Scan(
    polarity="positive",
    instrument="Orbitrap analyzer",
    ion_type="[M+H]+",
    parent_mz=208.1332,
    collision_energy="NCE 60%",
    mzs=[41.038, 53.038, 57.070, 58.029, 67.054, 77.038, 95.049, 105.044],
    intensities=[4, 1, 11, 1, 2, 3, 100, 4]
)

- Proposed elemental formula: C12H17NO2
- Fragment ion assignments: 95.049 C6H7O+; 57.070 C4H9+; 41.038 C3H5+
- Which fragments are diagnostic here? 77.038 = phenyl, 57.070 = butyl cation
- Enter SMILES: CCC(C)c1ccccc1OC(=O)NC
- Compound: Fenobucarb
